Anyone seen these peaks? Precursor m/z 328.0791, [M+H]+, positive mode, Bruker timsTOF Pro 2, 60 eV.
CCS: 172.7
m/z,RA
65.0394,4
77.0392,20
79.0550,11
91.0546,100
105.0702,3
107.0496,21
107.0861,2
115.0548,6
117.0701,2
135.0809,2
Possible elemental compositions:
C13H17N3O3S2 (+2.1 ppm), C8H18ClF3N3O3P (-2.5 ppm), C11H14N5O5P (-4.4 ppm), C8H15F2N7OS2 (-9.0 ppm); 74 CHNOPSFCl formulas within 10 ppm
Deduce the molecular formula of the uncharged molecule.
C13H17N3O3S2
Give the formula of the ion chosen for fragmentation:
C13H18N3O3S2+
Identify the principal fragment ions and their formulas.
115.0548 C9H7+, 107.0496 C7H7O+, 91.0546 C7H7+, 79.0550 C6H7+, 77.0392 C6H5+
Substructure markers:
91.0546 = benzyl/tropylium, 77.0392 = phenyl
Any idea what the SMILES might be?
CCOc1ccccc1CNc1nc(C)c(S(N)(=O)=O)s1
